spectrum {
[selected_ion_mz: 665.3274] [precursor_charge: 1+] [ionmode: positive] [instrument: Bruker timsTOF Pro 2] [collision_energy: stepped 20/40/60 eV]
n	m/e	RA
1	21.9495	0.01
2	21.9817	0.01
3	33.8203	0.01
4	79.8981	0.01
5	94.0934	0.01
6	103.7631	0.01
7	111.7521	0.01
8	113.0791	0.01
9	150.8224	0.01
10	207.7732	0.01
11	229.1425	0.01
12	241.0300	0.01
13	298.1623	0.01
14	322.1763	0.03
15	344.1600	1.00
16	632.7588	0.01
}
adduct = [2M+Na]+
formula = C16H23N3O4
